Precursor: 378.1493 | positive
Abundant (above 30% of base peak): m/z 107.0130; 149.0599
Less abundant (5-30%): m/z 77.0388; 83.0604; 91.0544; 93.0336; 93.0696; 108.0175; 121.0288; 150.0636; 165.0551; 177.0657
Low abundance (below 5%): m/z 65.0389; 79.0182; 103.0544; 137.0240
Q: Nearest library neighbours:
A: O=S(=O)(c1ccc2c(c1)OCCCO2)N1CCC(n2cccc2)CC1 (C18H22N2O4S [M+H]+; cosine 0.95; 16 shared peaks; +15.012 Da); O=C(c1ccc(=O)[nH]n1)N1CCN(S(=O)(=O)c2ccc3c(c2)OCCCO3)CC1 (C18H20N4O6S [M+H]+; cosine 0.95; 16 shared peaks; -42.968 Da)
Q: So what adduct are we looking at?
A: [M+H]+
Q: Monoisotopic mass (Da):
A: 377.1409
Q: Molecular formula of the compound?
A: C18H23N3O4S
Q: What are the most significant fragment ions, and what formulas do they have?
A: 149.0599 C9H9O2+, 107.0130 C6H3O2+, 91.0544 C7H7+, 83.0604 C4H7N2+, 77.0388 C6H5+
Q: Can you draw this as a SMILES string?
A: Cc1cncn1C1CCN(S(=O)(=O)c2ccc3c(c2)OCCCO3)CC1
Q: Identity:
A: 1-(3,4-dihydro-2H-1,5-benzodioxepine-7-sulfonyl)-4-(5-methyl-1H-imidazol-1-yl)piperidine
Q: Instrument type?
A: Bruker timsTOF Pro 2
Q: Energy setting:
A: 60 eV
Q: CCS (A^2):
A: 193.3
